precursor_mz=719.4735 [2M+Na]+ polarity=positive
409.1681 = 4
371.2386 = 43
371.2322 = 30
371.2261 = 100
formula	C20H32N2O3
instrument	Bruker timsTOF Pro 2
collision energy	60 eV
ccs	281.6
